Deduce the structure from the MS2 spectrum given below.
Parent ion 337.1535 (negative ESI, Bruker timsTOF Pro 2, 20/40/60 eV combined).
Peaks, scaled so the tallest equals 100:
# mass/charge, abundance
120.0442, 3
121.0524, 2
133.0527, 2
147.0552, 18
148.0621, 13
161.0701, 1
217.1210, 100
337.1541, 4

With [M-H]- as the ion type, we get M = 337.1535 + 1.0073 = 338.1608.
Formula: C16H18N8O, +1.2 ppm, RDBE 12 (one of 44 candidates at 10 ppm).
Major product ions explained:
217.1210 C10H13N6-, loss of C6H4N2O
148.0621 C6H6N5-, loss of C10H11N3O
147.0552 C8H7N2O-, loss of C8H10N6
Compound: 4-{2-methyl-[1,2,4]triazolo[1,5-a]pyrazin-5-yl}-N-(pyridin-4-yl)piperazine-1-carboxamide. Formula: C16H18N8O. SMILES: c1(N2CCN(C(=O)Nc3ccncc3)CC2)cncc2nc(C)nn12.
